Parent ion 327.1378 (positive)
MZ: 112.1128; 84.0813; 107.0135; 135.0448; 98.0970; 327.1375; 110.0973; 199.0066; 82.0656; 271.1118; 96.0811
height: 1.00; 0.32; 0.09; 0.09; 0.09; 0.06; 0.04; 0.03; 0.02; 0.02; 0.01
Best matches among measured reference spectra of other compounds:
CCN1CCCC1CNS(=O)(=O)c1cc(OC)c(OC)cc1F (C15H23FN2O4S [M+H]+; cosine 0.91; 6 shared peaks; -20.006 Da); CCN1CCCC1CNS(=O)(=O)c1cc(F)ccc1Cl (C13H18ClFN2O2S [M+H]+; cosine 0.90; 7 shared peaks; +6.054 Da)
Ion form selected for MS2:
[M+H]+
What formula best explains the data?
C15H22N2O4S
Product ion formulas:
199.0066 C8H7O4S+; 135.0448 C8H7O2+; 112.1128 C7H14N+; 110.0973 C7H12N+; 107.0135 C6H3O2+; 98.0970 C6H12N+; 84.0813 C5H10N+
Proposed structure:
CCN1CCCC(NS(=O)(=O)c2cccc3c2OCCO3)C1
MS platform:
Bruker timsTOF Pro 2
CE:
40 eV
CCS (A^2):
177.7
